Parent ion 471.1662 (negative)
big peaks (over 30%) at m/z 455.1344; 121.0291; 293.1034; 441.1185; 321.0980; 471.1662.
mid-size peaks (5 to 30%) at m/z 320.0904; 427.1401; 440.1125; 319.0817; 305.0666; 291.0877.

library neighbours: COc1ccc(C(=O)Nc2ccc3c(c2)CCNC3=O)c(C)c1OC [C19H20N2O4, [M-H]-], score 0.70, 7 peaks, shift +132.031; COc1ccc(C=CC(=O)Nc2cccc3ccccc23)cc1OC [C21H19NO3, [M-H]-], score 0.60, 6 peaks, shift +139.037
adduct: [M-H]-
formula: C26H24N4O5
precursor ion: C26H23N4O5-
fragments: 455.1344 C25H19N4O5-, 441.1185 C24H17N4O5-, 440.1125 C24H16N4O5-, 427.1401 C24H19N4O4-, 321.0980 C17H13N4O3-, 319.0817 C17H11N4O3-, 293.1034 C16H13N4O2-, 121.0291 C7H5O2-
smiles: CNc1nc(-c2cccc(NC(=O)c3ccc(C(=O)OC)cc3)c2)c2cc(OC)c(OC)cc2n1
name: Lotamilast
instrument: Orbitrap ID-X
collision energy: NCE 45
